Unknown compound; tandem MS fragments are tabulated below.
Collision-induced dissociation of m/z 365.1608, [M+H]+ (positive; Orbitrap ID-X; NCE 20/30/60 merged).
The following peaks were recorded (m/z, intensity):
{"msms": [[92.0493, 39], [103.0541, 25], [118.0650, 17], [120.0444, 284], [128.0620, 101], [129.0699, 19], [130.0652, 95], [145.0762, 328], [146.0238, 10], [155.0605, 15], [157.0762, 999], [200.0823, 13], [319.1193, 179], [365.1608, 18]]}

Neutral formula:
C20H20N4O3
Inferred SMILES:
CCOC(=O)c1ccc(NC(=O)NCc2ccc(-n3cccn3)cc2)cc1
